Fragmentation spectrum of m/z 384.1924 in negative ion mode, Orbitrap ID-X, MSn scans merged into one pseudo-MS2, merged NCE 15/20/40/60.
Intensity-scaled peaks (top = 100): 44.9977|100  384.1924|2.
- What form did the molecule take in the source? [M+HCOO]-
- Which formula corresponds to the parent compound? C20H25N3O2
- Precursor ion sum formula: C21H26N3O4-
- Identify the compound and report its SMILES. COc1ccc(CNC(=O)NC2CCC(c3ccccc3)CC2)cn1
